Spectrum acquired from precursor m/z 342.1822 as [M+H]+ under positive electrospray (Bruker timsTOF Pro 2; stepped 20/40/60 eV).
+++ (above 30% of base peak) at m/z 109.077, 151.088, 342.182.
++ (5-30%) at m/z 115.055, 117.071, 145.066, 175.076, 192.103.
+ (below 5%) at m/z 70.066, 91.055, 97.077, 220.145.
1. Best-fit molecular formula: C19H23N3O3
2. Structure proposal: Cc1n[nH]c(C)c1CCC(=O)N1CCCC1c1ccc2c(c1)OCO2
